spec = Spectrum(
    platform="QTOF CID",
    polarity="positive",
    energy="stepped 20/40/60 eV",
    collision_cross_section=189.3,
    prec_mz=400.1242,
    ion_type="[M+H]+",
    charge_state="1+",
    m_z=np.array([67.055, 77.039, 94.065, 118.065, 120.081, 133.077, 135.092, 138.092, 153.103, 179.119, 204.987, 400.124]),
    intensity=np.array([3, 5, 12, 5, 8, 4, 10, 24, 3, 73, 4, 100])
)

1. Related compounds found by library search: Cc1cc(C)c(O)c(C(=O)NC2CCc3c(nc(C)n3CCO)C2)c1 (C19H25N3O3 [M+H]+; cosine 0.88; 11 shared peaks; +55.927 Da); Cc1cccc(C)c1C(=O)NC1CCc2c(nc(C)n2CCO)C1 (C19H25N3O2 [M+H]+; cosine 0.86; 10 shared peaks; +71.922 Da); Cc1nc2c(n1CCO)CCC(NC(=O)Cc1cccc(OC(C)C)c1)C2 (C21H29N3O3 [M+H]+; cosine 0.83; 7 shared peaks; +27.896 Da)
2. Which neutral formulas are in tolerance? C19H15F6N3 (-0.2 ppm), C18H20ClF2N3O3 (+2.0 ppm), C17H20F2N3O4P (+2.4 ppm), C10H25Cl2F2N7OS (-4.3 ppm), C18H26ClN3OS2 (-9.2 ppm); 158 CHNOPSFCl formulas within 10 ppm
3. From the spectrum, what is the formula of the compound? C18H20ClF2N3O3
4. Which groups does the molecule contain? amide, alcohol, benzene ring, imidazole, aryl chloride
5. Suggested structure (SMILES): Cc1nc2c(n1CCO)CCC(NC(=O)c1cc(Cl)ccc1OC(F)F)C2
